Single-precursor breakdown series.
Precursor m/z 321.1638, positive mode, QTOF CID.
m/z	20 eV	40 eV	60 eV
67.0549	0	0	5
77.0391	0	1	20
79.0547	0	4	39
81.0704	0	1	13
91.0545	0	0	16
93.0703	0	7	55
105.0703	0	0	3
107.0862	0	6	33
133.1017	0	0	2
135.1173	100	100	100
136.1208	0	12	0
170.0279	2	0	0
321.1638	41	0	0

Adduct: [M+H]+
What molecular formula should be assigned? C17H24N2O2S
What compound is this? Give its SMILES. Cc1cc(CSCC(=O)NC23CC4CC(CC(C4)C2)C3)no1
